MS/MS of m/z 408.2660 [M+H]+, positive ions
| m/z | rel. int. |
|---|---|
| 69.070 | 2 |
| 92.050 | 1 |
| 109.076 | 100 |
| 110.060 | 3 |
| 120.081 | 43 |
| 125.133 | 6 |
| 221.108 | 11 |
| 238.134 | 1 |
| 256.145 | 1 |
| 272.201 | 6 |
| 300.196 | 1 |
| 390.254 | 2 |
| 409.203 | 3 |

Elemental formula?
C25H33N3O2
Formula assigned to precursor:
C25H34N3O2+
Fragment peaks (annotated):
272.201 C18H26NO+; 221.108 C15H13N2+; 125.133 C9H17+; 120.081 C8H10N+; 109.076 C6H9N2+
Note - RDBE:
11
Please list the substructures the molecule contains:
amide, benzene ring, pyridine
Propose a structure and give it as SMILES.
CC(C)C1CCC(C(=O)NC(Cc2ccccc2)C(=O)NCc2ccccn2)CC1
Instrument:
Orbitrap ID-X
Collision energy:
NCE 30
